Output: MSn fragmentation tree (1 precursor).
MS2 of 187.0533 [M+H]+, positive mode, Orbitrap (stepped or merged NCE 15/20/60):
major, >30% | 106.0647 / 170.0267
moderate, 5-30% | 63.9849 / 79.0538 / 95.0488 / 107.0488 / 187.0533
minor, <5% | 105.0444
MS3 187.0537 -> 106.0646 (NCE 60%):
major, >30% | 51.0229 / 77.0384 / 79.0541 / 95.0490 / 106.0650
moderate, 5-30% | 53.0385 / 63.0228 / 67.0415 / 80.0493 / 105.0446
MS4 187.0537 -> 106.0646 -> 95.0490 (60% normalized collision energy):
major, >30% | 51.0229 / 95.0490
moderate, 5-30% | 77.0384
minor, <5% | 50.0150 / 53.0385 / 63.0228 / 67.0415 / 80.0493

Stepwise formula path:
C7H11N2O2S+ -(H3NO2S)-> C7H8N+
1. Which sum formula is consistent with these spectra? C7H10N2O2S
2. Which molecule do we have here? mafenide
3. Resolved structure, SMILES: NCc1ccc(S(N)(=O)=O)cc1
